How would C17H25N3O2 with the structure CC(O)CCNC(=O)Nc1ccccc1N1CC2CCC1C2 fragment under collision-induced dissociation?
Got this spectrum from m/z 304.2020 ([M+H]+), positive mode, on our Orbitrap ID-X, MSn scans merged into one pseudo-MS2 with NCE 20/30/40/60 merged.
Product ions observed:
#MZ	abundance	assignment
53.0385	2.7	C4H5+
65.0385	3.1	C5H5+
79.0540	14.5	C6H7+
81.0696	50.4	C6H9+
90.0913	3.0	C4H12NO+
92.0494	2.5	C6H6N+
109.0758	3.9	C6H9N2+
119.0603	12.2	C7H7N2+
121.0758	4.2	C7H9N2+
135.0552	9.7	C7H7N2O+
147.0552	20.2	C8H7N2O+
189.1387	13.5	C12H17N2+
215.1181	100.0	C13H15N2O+
304.2024	20.4	C17H26N3O2+
